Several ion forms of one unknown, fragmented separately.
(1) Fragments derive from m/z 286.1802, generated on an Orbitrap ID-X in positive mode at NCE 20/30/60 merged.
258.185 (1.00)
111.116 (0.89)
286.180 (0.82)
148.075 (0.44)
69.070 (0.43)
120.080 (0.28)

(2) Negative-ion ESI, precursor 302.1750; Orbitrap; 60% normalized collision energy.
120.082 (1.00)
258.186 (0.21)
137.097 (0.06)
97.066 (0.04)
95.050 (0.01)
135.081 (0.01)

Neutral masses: 303.1835 from 286.1802 as [M+H-H2O]+, 303.1823 from 302.1750 as [M-H]-.
Q: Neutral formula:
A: C18H25NO3
Q: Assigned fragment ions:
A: from the [M+H-H2O]+ precursor, 258.185 C17H24NO+, 148.075 C9H10NO+, 120.080 C8H10N+, 111.116 C8H15+, 69.070 C5H9+
Q: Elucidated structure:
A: Cc1ccc(NC(=O)C2CCC(C)(C(=O)O)C2(C)C)cc1C
